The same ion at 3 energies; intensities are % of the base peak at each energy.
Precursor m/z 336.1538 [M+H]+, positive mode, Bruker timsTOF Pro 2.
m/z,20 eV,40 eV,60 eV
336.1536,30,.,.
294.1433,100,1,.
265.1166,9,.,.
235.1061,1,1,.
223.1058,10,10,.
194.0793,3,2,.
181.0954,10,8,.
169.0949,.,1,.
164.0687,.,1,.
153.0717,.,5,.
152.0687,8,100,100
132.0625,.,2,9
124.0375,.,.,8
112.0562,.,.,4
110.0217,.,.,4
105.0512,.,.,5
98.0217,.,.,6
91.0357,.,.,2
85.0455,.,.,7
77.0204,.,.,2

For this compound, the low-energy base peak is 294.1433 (C12H19F3N3O2+) and the high-energy base peak is 152.0687 (C6H9F3N+).
Predicted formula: C14H20F3N3O3. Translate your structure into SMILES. C(F)(F)(F)C1CCC(NC(=O)C2CN(C(C)=O)C2)CN1C(C)=O.
